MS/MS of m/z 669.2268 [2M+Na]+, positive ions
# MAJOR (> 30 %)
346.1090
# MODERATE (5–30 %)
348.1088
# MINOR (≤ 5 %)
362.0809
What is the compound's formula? C16H21NO4S. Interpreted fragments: 346.1090 C16H21NNaO4S+. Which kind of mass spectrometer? Bruker timsTOF Pro 2. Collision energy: 20 eV. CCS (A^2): 242.2.
